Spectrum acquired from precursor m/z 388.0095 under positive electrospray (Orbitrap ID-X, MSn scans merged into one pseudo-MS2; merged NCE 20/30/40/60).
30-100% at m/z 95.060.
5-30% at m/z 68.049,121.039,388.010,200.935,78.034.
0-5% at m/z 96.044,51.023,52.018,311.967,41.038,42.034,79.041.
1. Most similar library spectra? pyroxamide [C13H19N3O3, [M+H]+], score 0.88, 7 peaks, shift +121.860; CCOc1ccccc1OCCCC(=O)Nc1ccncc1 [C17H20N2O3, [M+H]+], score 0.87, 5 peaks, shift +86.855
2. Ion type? [M+H]+
3. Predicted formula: C17H11BrFN3O2
4. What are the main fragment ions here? 121.039 C6H5N2O+; 95.060 C5H7N2+; 68.049 C4H6N+
5. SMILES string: O=C(Nc1cccnc1)c1cc(C(=O)c2c(F)cccc2Br)c[nH]1
6. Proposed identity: ERK5-IN-2
